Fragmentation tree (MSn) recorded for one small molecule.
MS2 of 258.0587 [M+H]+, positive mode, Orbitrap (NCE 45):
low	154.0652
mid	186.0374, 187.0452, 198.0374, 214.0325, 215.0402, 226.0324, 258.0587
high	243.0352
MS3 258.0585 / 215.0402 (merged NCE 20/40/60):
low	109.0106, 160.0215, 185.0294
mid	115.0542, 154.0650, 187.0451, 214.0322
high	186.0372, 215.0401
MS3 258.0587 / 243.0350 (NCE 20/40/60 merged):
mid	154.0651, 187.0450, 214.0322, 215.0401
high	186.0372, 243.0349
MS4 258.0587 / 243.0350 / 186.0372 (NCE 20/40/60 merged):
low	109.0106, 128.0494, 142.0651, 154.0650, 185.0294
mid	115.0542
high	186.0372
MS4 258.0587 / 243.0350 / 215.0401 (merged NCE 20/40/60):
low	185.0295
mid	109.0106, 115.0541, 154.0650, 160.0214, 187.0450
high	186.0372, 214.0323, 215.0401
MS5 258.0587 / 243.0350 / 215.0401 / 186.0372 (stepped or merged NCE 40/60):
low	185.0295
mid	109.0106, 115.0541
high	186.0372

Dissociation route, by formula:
C14H12NO2S+, minus C2H3O gives C12H9NOS+
C14H12NO2S+, minus CH3 gives C13H9NO2S+, minus CO gives C12H9NOS+, minus CHO gives C11H8NS+
1. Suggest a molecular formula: C14H11NO2S
2. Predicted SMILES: c1(OC)cc(-c2nc3ccccc3s2)ccc1O
